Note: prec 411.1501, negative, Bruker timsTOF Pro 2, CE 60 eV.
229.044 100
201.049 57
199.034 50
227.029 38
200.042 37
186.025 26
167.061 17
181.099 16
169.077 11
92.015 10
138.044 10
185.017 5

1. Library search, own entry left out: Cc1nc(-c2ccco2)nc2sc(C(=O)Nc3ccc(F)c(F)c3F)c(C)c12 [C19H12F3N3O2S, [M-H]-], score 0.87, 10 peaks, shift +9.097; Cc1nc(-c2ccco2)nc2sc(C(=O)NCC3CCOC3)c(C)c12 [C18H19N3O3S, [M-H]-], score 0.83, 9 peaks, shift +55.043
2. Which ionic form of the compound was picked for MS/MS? [M-H]-
3. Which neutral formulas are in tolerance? C13H23ClF6N6 (-0.8 ppm), C21H24N4O3S (+1.1 ppm), C20H26ClF5O (-4.5 ppm), C23H28Cl2F2 (+9.1 ppm); 154 CHNOPSFCl formulas within 10 ppm
4. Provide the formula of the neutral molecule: C21H24N4O3S
5. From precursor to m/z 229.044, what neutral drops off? C9H14N2O2
6. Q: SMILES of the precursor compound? CNC(=O)C1(NC(=O)c2sc3nc(-c4ccco4)nc(C)c3c2C)CCCCC1
